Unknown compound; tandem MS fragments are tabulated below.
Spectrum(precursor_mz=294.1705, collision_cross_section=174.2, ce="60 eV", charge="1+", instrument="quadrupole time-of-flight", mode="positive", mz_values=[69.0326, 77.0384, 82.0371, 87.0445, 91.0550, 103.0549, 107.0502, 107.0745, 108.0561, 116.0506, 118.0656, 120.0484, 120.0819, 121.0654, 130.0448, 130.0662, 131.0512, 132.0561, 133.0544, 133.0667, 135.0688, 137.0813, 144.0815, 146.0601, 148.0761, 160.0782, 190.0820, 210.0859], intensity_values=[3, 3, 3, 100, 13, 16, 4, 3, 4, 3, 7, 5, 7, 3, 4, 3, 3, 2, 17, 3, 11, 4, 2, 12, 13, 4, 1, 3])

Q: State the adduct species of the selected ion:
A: [M+H]+
Q: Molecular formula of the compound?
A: C16H23NO4
Q: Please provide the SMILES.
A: CCOC(=O)CCCN1CCOC(c2cccc(O)c2)C1
Q: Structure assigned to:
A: ethyl 4-[2-(3-hydroxyphenyl)morpholin-4-yl]butanoate
